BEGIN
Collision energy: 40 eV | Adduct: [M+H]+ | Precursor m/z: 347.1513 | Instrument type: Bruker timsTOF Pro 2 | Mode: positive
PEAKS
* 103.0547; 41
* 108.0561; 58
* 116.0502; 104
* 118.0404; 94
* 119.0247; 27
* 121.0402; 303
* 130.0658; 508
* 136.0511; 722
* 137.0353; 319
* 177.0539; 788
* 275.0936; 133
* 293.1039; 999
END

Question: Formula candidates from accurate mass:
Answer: C14H23ClF4N2O (+1.5 ppm), C20H18N4O2 (+3.0 ppm), C15H26F4S2 (+8.1 ppm), C12H25ClF2N4OS (+10.0 ppm); 70 CHNOPSFCl formulas within 10 ppm
Question: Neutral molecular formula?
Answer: C20H18N4O2
Question: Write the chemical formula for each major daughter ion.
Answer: 293.1039 C16H13N4O2+, 275.0936 C16H11N4O+, 177.0539 C8H7N3O2+, 136.0511 C6H6N3O+, 130.0658 C9H8N+
Question: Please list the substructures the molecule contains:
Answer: nitrile, benzene ring, pyridine
Question: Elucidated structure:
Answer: N#Cc1ccc(CCc2nc(-c3ccc(OCC4CC4)nc3)no2)cc1
Question: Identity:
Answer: 4-(2-{3-[6-(cyclopropylmethoxy)pyridin-3-yl]-1,2,4-oxadiazol-5-yl}ethyl)benzonitrile
